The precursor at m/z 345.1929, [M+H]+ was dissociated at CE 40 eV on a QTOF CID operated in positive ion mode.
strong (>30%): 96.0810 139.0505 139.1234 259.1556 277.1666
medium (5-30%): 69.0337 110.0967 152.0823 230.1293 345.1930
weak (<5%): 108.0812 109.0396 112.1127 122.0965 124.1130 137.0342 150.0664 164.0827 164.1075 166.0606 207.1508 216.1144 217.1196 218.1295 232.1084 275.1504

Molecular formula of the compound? C18H24N4O3
What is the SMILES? CC12CN(C(=O)c3cc(=O)[nH]c(C)n3)CC1(C)CN(C(=O)C1CC1)C2
